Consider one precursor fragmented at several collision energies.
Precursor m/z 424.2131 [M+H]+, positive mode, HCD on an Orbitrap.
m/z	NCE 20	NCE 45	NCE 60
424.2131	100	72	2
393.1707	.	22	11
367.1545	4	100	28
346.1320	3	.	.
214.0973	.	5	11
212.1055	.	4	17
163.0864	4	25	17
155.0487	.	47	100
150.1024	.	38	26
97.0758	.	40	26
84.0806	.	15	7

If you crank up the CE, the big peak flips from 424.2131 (C26H26N5O+) to 155.0487 (C11H7O+).
- Write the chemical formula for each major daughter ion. 393.1707 C25H21N4O+, 367.1545 C23H19N4O+, 212.1055 C12H12N4+, 155.0487 C11H7O+, 150.1024 C8H12N3+, 97.0758 C5H9N2+, 84.0806 C5H10N+
- What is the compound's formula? C26H25N5O
- What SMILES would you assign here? c12ccccc1cccc2C(=O)Nc1ccc(-c2ccc(N3CCN(C)CC3)nn2)cc1
